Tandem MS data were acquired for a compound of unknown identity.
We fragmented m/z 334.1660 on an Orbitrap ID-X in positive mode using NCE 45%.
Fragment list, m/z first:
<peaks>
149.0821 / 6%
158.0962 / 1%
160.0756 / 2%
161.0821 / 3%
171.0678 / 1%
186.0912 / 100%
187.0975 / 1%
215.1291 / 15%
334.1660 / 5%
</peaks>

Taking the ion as [M+H]+, the neutral mass is 334.1660 - 1.0073 = 333.1587 Da.
Formula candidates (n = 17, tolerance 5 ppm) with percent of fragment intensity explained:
C19H19N5O -0.7 ppm, 100%
C11H21ClFN9 -1.6 ppm, 96%
C16H20FN5O2 -4.1 ppm, 100%
Parsimony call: C19H19N5O (-0.7 ppm, RDBE 13) beats C16H20FN5O2, which covers the fragments equally but needs more heteroatom kinds.
Major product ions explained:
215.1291 C12H15N4+, loss of C7H5NO
186.0912 C12H12NO+, loss of C7H8N4
161.0821 C8H9N4+, loss of C11H11NO
149.0821 C7H9N4+, loss of C12H11NO
Match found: C19H19N5O / Cn1c(N2CCCC(c3nc4ccccc4o3)C2)nc2cccnc21
The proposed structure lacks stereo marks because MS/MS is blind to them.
